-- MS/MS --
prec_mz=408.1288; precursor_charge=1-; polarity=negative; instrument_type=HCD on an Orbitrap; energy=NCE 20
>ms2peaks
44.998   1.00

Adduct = [M+HCOO]-
Neutral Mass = 363.1307
Candidate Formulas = C17H16F3N5O (-0.3 ppm), C13H22ClN5O5 (-1.0 ppm), C14H29Cl2FNO2P (+2.5 ppm), C10H23ClFN5O6 (-4.1 ppm), C15H21F3N3O2P (-4.8 ppm); 43 CHNOPSFCl formulas within 5 ppm
Formula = C17H16F3N5O
Precursor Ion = C18H17F3N5O3-
Smiles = O=C(c1cnc2ccccn12)N1CCC(n2ccc(C(F)(F)F)n2)CC1
